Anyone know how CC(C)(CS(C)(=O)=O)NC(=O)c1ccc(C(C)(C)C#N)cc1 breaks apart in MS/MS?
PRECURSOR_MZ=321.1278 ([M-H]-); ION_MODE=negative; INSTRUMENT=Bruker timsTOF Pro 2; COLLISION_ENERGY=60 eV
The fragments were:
[63.9635] 51 "O2S-"
[77.9783] 85 "CH2O2S-"
[78.9866] 58 "CH3O2S-"
[93.0016] 100 "C2H5O2S-"
[144.0825] 2 "C10H10N-"
